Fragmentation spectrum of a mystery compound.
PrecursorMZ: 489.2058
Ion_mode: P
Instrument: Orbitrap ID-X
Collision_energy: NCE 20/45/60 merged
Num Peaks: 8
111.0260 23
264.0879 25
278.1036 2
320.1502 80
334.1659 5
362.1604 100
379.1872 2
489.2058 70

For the [M+H]+ case the neutral comes to 489.2058 - 1.0073 = 488.1985 Da.
formula_candidates=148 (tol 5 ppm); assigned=C26H28N6O2S; error=-1.9 ppm; rdbe=16
Annotated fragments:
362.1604 C20H20N5O2+, loss of C6H9NS
334.1659 C19H20N5O+, loss of C7H9NOS
320.1502 C18H18N5O+, loss of C8H11NOS
264.0879 C14H10N5O+, loss of C12H19NOS
111.0260 C6H7S+, loss of C20H22N6O2
What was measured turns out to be c1(-c2cc3c4nnc(CCC(=O)NCCc5cccs5)n4ccn3n2)ccc(OCCCC)cc1, i.e. C26H28N6O2S.
